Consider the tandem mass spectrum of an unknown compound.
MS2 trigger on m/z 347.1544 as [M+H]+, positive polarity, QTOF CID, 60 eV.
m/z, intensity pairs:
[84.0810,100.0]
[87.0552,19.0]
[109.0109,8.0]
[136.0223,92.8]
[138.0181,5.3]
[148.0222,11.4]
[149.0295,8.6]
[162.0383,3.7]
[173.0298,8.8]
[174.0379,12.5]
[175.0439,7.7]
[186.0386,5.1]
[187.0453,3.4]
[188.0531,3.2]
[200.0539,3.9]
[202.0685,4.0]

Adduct [M+H]+ -> M = 347.1544 - 1.0073 = 346.1471 Da
10 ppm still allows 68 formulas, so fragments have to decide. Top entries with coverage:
C10H22N10S2 +0.3 ppm, 75%
C14H23FN4O3S -1.1 ppm, 92%
C17H22N4O2S +2.2 ppm, 97%
C15H27N2O3PS -2.5 ppm, 89%
C16H27ClN2O2S -3.0 ppm, 77%
Top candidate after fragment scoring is C17H22N4O2S at +2.2 ppm with RDBE 9.
Breaking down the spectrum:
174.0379 C10H8NS+, loss of C7H15N3O2
173.0298 C10H7NS+, loss of C7H16N3O2
149.0295 C8H7NS+, loss of C9H16N3O2
148.0222 C8H6NS+, loss of C9H17N3O2
136.0223 C7H6NS+, loss of C10H17N3O2
87.0552 C3H7N2O+, loss of C14H16N2OS
84.0810 C5H10N+, loss of C12H13N3O2S; tetrahydropyridinium (piperidine type)
Match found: C17H22N4O2S / CC(=O)NCCNC(=O)N1CCCCC1c1nc2ccccc2s1
